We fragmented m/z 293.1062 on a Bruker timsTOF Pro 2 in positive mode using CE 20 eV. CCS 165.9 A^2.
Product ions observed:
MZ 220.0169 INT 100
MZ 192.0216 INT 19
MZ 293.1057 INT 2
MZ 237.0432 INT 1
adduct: [M+H]+
candidate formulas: C8H16F4N4OS (+2.8 ppm), C8H19F2N2O5P (-3.6 ppm), C15H17ClN2O2 (+3.7 ppm), C10H18Cl2N6 (+6.6 ppm), C16H12N4O2 (+9.9 ppm); 41 CHNOPSFCl formulas within 10 ppm
formula: C15H17ClN2O2
smiles: CC(C)(C)NC(=O)COc1ccc(Cl)c2cccnc12
